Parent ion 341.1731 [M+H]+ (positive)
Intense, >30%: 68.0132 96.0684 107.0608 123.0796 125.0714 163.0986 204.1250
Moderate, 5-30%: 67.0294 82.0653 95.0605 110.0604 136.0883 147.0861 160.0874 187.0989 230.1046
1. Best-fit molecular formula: C17H20N6O2
2. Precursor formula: C17H21N6O2+
3. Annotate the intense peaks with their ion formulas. 230.1046 C11H12N5O+; 204.1250 C10H14N5+; 187.0989 C10H11N4+; 125.0714 C6H9N2O+; 110.0604 C6H8NO+; 107.0608 C6H7N2+; 96.0684 C5H8N2+; 68.0132 C3H2NO+
4. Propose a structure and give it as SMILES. n1c(C)cc(C)nc1-n1nc(C)cc1NC(=O)c1cc(C(C)C)no1
5. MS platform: Bruker timsTOF Pro 2
6. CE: 60 eV
7. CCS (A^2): 184.8
